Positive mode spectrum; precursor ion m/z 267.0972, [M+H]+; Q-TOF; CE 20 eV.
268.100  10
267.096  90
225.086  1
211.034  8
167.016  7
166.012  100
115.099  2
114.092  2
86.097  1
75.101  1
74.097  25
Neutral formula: C13H15FN2OS
Assign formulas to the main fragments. 211.034 C9H8FN2OS+, 166.012 C8H5FNS+, 74.097 C4H12N+
Elucidated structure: CC(C)CNC(=O)CSc1ccc(C#N)cc1F
